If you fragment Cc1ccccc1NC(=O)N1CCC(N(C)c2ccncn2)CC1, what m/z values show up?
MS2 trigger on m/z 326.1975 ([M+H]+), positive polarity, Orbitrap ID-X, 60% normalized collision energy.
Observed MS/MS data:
42.034 51
55.054 191
56.049 309
66.034 38
67.054 82
83.060 32
84.081 480
110.071 999
148.087 74
193.145 37
219.124 48
